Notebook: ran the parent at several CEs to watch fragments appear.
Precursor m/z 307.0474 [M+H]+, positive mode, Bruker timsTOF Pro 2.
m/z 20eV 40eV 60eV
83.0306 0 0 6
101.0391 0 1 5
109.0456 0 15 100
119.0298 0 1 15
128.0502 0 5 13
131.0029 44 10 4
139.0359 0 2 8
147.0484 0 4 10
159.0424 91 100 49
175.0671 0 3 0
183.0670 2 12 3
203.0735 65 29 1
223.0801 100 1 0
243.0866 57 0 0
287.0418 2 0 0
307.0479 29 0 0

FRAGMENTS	159.0424 C8H6F3+; 131.0029 C2H3N4OS+
FORMULA	C10H9F3N4O2S
SMILES	O=S(=O)(Cc1ccccc1C(F)(F)F)Nc1nnc[nH]1
NAME	N-(4H-1,2,4-triazol-3-yl)-1-[2-(trifluoromethyl)phenyl]methanesulfonamide
